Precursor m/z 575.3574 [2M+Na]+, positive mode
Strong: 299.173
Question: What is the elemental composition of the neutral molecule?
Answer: C16H24N2O2
Question: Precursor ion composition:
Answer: C32H48N4NaO4+
Question: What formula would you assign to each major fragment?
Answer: 299.173 C16H24N2NaO2+
Question: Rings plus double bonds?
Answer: 6
Question: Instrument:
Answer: Bruker timsTOF Pro 2
Question: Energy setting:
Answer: 60 eV
Question: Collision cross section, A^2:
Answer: 259.3
